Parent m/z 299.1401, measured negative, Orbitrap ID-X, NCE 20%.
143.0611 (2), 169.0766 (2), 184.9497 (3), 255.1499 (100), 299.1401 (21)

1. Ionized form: [M-H]-
2. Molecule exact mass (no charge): 300.1474
3. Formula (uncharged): C17H20N2O3
4. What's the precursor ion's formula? C17H19N2O3-
5. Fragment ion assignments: 255.1499 C16H19N2O-
6. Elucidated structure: O=C(O)C1(n2cc(-c3ccccc3)cn2)CCC(OC)CC1
